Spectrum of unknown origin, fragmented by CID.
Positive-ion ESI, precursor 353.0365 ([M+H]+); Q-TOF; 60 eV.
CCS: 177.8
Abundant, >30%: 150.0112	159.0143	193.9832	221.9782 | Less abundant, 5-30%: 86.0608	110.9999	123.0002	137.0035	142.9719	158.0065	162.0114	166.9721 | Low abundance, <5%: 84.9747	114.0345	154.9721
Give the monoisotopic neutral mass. 352.0285. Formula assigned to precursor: C15H14ClN2O4S+. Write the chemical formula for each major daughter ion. 221.9782 C10H5ClNOS+, 193.9832 C9H5ClNS+, 158.0065 C9H4NS+, 110.9999 C6H4Cl+, 86.0608 C4H8NO+. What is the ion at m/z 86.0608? C4H8NO+. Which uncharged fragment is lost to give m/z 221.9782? C5H9NO3. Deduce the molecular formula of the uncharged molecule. C15H13ClN2O4S. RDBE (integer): 10. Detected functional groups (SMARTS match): carboxylic acid, amide, benzene ring, morpholine, thiazole, aryl chloride. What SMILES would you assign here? O=C(O)C1COCCN1C(=O)c1csc(-c2ccc(Cl)cc2)n1.
